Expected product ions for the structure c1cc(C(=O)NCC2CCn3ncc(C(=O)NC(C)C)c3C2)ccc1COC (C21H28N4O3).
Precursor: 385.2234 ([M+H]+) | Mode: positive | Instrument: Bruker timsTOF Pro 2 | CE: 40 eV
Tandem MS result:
[Mz: 89.039; I: 141 / Mz: 116.050; I: 136 / Mz: 117.070; I: 730 / Mz: 119.050; I: 164 / Mz: 120.081; I: 346 / Mz: 130.066; I: 304 / Mz: 148.076; I: 542 / Mz: 149.060; I: 999 / Mz: 161.072; I: 923 / Mz: 179.082; I: 525 / Mz: 276.114; I: 588 / Mz: 278.129; I: 979 / Mz: 294.125; I: 673 / Mz: 296.139; I: 723 / Mz: 308.139; I: 240 / Mz: 326.150; I: 417]
